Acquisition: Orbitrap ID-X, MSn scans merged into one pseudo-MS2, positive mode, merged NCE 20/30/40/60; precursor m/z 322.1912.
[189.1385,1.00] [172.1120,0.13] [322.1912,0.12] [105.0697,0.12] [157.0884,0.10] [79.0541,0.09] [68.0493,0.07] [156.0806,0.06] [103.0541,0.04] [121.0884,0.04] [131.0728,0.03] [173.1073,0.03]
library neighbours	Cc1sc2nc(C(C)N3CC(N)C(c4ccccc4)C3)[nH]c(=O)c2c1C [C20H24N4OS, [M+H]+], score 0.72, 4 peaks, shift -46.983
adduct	[M+H]+
candidate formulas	C12H24F5N3O (-0.1 ppm), C20H23N3O (-0.6 ppm), C12H25ClFN7 (-1.5 ppm), C13H20FN9 (+4.2 ppm); 8 CHNOPSFCl formulas within 5 ppm
formula	C20H23N3O
fragments	189.1385 C12H17N2+; 172.1120 C12H14N+; 157.0884 C11H11N+; 156.0806 C11H10N+; 105.0697 C8H9+; 103.0541 C8H7+; 79.0541 C6H7+; 68.0493 C4H6N+
groups	urea, benzene ring
smiles	Cc1ccc(N(C(=O)Nc2ccccc2C)C2=NCCC2)cc1C
